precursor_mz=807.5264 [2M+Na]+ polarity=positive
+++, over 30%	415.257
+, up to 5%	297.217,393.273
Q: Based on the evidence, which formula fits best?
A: C22H36N2O4
Q: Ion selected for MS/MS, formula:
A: C44H72N4NaO8+
Q: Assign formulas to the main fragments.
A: 415.257 C22H36N2NaO4+
Q: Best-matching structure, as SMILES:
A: COC(C(=O)N1CCOC2(CCN(C(=O)C(C)C3CC3)CC2)C1)C1CCCC1
Q: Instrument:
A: Bruker timsTOF Pro 2
Q: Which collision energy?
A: 60 eV
Q: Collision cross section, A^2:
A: 274.6
